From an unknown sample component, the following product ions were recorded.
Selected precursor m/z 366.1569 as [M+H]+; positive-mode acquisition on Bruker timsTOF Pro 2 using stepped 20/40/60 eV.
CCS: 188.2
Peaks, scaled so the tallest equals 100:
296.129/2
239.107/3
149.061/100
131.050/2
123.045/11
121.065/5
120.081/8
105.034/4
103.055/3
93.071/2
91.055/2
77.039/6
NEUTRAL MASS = 365.1488
PRECURSOR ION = C19H20N5O3+
FRAGMENTS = 149.061 C9H9O2+; 123.045 C7H7O2+; 121.065 C8H9O+; 120.081 C8H10N+; 77.039 C6H5+
DIAGNOSTIC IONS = 91.055 = benzyl/tropylium, 77.039 = phenyl
FORMULA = C19H19N5O3
RDBE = 13
GROUPS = amide, benzene ring
SMILES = O=C(NCc1ccc2c(c1)OCCO2)C(Cc1ccccc1)n1cnnn1
